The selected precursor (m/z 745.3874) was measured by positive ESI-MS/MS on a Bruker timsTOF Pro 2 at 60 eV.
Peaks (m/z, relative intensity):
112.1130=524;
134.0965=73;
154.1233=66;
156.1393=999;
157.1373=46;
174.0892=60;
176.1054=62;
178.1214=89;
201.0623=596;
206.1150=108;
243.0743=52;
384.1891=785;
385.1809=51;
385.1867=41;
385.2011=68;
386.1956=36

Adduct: [2M+Na]+
Neutral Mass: 361.2002
Formula: C19H27N3O4
Fragments: 384.1891 C19H27N3NaO4+; 243.0743 C11H12N2NaO3+; 156.1393 C9H18NO+; 154.1233 C9H16NO+; 112.1130 C7H14N+
Smiles: c1(CN2CCCCCC2CCO)nc(-c2ccc(OC)cc2OC)no1
